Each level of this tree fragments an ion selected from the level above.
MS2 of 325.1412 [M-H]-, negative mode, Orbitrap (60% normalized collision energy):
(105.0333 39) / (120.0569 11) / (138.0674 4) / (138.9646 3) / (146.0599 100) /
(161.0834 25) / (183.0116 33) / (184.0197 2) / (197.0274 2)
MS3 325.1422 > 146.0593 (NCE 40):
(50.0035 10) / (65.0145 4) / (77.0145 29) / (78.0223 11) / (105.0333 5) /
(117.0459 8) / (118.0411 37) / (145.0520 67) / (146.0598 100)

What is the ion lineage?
C16H17N6O2- -(C9H11N2O2)-> C7H6N4-
formula	C16H18N6O2
smiles	COc1ncccc1CNC(=O)Nc1cnc2c(c1)c(C)nn2C
